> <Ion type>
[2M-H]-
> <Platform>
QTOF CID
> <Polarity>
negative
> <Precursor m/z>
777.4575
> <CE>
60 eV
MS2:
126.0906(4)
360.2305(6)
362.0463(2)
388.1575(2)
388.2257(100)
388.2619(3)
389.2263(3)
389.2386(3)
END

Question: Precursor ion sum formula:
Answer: C42H61N6O8-
Question: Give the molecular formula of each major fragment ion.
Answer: 388.2257 C21H30N3O4-; 360.2305 C20H30N3O3-; 126.0906 C7H12NO-
Question: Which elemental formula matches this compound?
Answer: C21H31N3O4
Question: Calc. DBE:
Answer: 8
Question: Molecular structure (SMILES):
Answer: CN(CC1OCCN(C)C1c1ccccc1)C1CCCCN(CC(=O)O)C1=O
Question: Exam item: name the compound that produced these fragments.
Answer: 2-{3-[methyl({[(2S,3S)-4-methyl-3-phenylmorpholin-2-yl]methyl})amino]-2-oxoazepan-1-yl}acetic acid
